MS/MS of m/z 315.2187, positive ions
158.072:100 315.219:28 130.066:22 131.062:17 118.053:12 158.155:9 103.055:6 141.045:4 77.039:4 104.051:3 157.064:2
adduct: [M+H]+
candidate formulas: C18H26N4O (+2.4 ppm), C17H31ClN2O (-3.4 ppm), C18H34S2 (+3.9 ppm), C13H26F4N4 (+6.6 ppm), C15H30N4OS (-8.3 ppm); 13 CHNOPSFCl formulas within 10 ppm
formula: C18H26N4O
fragments: 158.155 C9H20NO+; 158.072 C9H8N3+; 141.045 C9H5N2+; 131.062 C8H7N2+; 118.053 C7H6N2+
smiles: CC(C)(C)C1OCCC1CNCc1c[nH]nc1-c1cccnc1
instrument: Bruker timsTOF Pro 2
collision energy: 20/40/60 eV combined
ccs: 174.2
